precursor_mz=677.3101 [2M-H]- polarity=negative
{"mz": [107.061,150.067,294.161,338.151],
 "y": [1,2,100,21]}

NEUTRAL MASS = 339.1583
FORMULA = C19H21N3O3
NAME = 2-(1-{1H,4H,5H,6H-cyclopenta[c]pyrazole-3-carbonyl}piperidin-4-yl)benzoic acid
SMILES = O=C(O)c1ccccc1C1CCN(C(=O)c2n[nH]c3c2CCC3)CC1
INSTRUMENT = Bruker timsTOF Pro 2
COLLISION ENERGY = 60 eV
CCS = 260.8
